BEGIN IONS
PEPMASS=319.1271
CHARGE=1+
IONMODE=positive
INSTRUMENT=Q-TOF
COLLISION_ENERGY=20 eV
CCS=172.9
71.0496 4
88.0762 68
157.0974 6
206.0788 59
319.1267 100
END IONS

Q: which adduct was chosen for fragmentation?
[M+H]+
Neutral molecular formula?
C14H17F3N2O3
MS2 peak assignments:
206.0788 C9H11F3NO+; 157.0974 C7H13N2O2+; 88.0762 C4H10NO+; 71.0496 C4H7O+
Please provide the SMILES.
O=C(NCCOc1ccc(C(F)(F)F)cc1)NC1CCOC1
Common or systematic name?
3-(oxolan-3-yl)-1-{2-[4-(trifluoromethyl)phenoxy]ethyl}urea
